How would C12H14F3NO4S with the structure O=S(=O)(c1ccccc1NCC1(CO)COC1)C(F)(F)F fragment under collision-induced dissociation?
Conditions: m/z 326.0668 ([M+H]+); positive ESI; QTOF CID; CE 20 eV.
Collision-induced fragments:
83.0491 3 C5H7O+
144.0807 2 C10H10N+
145.0894 4
156.0813 2 C11H10N+
157.0884 11 C11H11N+
175.0934 2
238.0143 49 C8H7F3NO2S+
278.0446 20 C11H11F3NO2S+
290.0454 18 C12H11F3NO2S+
308.0567 11 C12H13F3NO3S+
326.0671 100 C12H15F3NO4S+
